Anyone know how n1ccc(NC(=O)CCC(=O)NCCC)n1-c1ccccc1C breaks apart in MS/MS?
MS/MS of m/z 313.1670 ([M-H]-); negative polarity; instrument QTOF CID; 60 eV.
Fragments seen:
65.015 <100> 112.077 <14> 131.061 <5> 106.067 <5>
Ion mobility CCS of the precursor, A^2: 176.2
